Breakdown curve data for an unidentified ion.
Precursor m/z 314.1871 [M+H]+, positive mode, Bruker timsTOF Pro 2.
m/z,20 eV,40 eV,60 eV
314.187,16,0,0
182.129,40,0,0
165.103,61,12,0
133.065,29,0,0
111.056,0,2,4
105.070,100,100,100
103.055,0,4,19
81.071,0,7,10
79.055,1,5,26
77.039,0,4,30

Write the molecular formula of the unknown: C18H23N3O2. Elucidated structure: Cc1noc(C2CCC(NC3COCc4ccccc43)CC2)n1.
